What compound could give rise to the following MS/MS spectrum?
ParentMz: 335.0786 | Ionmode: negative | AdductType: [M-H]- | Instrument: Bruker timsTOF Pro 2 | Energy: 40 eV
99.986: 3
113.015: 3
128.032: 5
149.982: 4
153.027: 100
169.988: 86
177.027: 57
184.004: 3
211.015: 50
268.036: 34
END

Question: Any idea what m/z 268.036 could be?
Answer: C11H8F2N3OS-
Question: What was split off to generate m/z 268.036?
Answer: C4H5N
Question: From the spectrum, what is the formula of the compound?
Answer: C15H14F2N4OS
Question: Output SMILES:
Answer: CC(CC#N)N(C)C(=O)c1csc(Nc2cc(F)cc(F)c2)n1
Question: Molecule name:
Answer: N-(1-cyanopropan-2-yl)-2-[(3,5-difluorophenyl)amino]-N-methyl-1,3-thiazole-4-carboxamide
